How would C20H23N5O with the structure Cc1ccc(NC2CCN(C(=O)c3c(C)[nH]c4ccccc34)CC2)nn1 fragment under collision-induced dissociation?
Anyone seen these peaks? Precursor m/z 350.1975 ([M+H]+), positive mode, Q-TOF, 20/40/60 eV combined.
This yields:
>30%: [158.0607 [C10H8NO+] / 193.1456 [C10H17N4+]]
5-30%: [84.0811 [C5H10N+] / 103.0546 / 110.0717 [C5H8N3+] / 130.0659 [C9H8N+] / 350.1983 [C20H24N5O+]]
<5%: [82.0654 [C5H8N+] / 176.1184 [C10H14N3+]]
